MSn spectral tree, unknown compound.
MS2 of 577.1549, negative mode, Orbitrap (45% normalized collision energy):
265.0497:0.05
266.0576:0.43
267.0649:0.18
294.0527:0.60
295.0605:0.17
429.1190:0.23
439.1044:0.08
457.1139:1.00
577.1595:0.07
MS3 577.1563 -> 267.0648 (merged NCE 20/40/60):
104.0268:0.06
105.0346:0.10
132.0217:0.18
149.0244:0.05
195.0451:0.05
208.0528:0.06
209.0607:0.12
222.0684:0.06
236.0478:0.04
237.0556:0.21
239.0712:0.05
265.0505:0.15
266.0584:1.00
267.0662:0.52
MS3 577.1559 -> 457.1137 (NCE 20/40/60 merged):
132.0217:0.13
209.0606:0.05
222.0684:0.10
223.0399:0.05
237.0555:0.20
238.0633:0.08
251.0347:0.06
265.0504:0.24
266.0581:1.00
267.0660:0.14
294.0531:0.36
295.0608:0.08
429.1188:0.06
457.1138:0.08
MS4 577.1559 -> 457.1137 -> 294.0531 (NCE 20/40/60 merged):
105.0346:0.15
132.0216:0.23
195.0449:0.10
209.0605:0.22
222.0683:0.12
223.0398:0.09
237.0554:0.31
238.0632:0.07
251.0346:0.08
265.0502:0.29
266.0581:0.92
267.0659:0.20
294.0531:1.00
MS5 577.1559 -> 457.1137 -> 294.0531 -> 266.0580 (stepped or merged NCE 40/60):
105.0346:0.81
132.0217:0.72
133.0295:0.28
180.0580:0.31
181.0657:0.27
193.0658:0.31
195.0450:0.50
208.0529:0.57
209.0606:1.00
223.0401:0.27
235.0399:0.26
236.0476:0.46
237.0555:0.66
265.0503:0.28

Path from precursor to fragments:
C27H29O14- -(C11H18O10)-> C16H11O4-
C27H29O14- -(C4H8O4)-> C23H21O10- -(C6H11O5)-> C17H10O5- -(CO)-> C16H10O4-
Adduct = [M-H]-
Formula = C27H30O14
Class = Phenylpropanoids and polyketides / Isoflavonoids
Smiles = C1(Oc2ccc(-c3coc4c(C5OC(CO)C(O)C(O)C5O)c(O)ccc4c3=O)cc2)OC(CO)C(O)C(O)C1O
